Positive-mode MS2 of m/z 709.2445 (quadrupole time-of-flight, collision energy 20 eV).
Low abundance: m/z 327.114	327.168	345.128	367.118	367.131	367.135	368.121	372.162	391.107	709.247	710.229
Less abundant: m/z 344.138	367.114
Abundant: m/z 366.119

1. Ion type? [2M+Na]+
2. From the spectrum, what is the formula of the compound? C16H17N5O4
3. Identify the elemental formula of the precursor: C32H34N10NaO8+
